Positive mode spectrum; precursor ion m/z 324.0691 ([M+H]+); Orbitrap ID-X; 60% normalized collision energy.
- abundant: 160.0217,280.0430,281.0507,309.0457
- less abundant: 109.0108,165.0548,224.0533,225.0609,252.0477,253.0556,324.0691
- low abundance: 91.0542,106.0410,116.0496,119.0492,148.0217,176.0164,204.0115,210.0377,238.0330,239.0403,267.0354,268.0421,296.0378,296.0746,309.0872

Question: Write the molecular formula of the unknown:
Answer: C18H13NO3S
Question: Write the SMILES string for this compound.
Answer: CCc1cc2c(=O)c(-c3nc4ccccc4s3)coc2cc1O
